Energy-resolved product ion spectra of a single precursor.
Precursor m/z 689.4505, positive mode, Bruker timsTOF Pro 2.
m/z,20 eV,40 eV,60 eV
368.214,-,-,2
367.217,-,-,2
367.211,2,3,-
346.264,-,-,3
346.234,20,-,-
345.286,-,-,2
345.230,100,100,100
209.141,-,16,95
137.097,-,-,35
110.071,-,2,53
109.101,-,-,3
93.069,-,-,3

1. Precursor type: [2M+H]+
2. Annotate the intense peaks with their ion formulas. 345.230 C19H29N4O2+, 209.141 C10H17N4O+, 137.097 C9H13O+, 110.071 C5H8N3+
3. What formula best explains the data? C19H28N4O2
4. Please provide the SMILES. COC1CC(c2nnc3n2CCC3)N(C(=O)C=C2CCC(C)CC2)C1
